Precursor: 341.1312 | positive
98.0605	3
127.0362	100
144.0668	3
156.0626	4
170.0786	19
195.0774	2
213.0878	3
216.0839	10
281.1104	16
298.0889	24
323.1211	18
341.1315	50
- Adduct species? [M+H]+
- Based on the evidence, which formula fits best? C16H18F2N2O4
- Which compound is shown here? 3-{N-[(3,4-difluorophenyl)methyl]-1-(1-methyl-5-oxopyrrolidin-3-yl)formamido}propanoic acid
- Inferred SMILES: CN1CC(C(=O)N(CCC(=O)O)Cc2ccc(F)c(F)c2)CC1=O
- Which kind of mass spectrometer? Bruker timsTOF Pro 2
- CE: 20 eV
- CCS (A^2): 177.1
